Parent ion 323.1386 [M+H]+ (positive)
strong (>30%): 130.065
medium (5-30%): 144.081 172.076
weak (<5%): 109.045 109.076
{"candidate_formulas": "C19H18N2O3 (-1.3 ppm), C10H20FN6O3P (-1.6 ppm), C14H27ClN2S2 (+2.8 ppm); 25 CHNOPSFCl formulas within 5 ppm", "formula": "C19H18N2O3", "precursor_ion": "C19H19N2O3+", "fragments": "172.076 C11H10NO+; 144.081 C10H10N+; 130.065 C9H8N+", "smiles": "COC(=O)c1cccc(NC(=O)CCc2cccc3[nH]ccc23)c1", "name": "METHYL 3-[3-(1H-INDOL-4-YL)PROPANAMIDO]BENZOATE", "instrument": "Orbitrap ID-X", "collision_energy": "60% (normalized)"}
